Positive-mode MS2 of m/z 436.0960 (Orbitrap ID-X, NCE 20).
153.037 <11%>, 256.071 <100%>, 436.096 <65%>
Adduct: [M+H]+
Candidate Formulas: C25H14ClN5O (+0.1 ppm), C20H19F2N3O2S2 (+0.1 ppm), C18H21F3NO4PS (+1.4 ppm), C22H14F5NO3 (-1.5 ppm); 136 CHNOPSFCl formulas within 5 ppm
Formula: C20H19F2N3O2S2
Smiles: c12nc(N3CCN(C(=O)CSc4ccc(OC)cc4)CC3)sc1cc(F)cc2F
